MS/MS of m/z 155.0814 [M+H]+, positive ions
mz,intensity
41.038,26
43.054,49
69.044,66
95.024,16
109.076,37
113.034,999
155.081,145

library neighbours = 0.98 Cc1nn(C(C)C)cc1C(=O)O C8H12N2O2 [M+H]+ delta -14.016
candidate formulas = C7H10N2O2 (-0.7 ppm)
formula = C7H10N2O2
name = 1-Isopropyl-1H-pyrazole-4-carboxylic acid
smiles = CC(C)n1cc(C(=O)O)cn1
instrument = Orbitrap ID-X
collision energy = NCE 20%
